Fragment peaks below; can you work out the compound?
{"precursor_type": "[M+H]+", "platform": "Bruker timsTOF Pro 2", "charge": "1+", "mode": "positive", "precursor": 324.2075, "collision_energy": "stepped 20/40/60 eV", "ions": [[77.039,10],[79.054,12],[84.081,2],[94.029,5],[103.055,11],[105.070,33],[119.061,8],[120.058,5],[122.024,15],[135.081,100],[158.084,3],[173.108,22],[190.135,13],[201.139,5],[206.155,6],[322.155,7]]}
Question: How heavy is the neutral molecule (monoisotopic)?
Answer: 323.1998
Question: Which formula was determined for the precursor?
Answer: C20H26N3O+
Question: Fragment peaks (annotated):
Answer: 173.108 C11H13N2+, 135.081 C9H11O+, 105.070 C8H9+
Question: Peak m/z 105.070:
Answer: C8H9+
Question: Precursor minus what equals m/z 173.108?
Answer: C9H13NO
Question: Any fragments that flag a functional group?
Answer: 77.039 = phenyl
Question: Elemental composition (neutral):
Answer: C20H25N3O
Question: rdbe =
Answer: 10
Question: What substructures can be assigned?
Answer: methoxy, secondary amine, benzene ring, imidazole
Question: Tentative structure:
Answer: COc1ccccc1C(C)NC(c1nc2ccccc2[nH]1)C(C)C
